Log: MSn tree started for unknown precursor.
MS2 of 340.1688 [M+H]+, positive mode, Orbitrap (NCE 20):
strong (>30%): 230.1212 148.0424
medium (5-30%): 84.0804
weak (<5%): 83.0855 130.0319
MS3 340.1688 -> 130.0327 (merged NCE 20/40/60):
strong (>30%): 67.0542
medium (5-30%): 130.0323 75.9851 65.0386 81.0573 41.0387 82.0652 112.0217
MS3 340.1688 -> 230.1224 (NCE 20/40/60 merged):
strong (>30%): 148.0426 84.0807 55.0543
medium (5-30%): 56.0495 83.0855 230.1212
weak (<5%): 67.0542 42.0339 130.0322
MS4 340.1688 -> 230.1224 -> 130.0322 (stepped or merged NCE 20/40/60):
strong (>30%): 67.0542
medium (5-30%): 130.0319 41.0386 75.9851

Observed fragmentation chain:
C16H26N3O3S+ -(C11H18N2O2)-> C5H8NOS+
C16H26N3O3S+ -(C5H6N2O)-> C11H20NO2S+ -(C6H12O)-> C5H8NOS+
Chemical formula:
C16H25N3O3S
Which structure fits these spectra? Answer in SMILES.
C1CCCCC1S(=O)(=O)N1CCCC(Oc2ccc(C)nn2)C1
